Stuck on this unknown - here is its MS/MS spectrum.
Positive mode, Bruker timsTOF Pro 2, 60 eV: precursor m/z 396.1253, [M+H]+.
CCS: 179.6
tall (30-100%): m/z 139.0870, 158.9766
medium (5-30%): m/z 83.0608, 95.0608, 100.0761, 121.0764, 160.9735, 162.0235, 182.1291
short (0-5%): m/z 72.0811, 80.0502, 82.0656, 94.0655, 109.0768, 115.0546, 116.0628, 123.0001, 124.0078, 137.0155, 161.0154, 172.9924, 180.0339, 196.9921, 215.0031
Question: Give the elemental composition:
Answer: C19H23Cl2N3O2
Question: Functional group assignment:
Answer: amide; benzene ring; morpholine; pyrazole; aryl chloride
Question: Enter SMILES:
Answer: Cc1cnn(CC2CN(C(=O)CCCc3ccc(Cl)c(Cl)c3)CCO2)c1
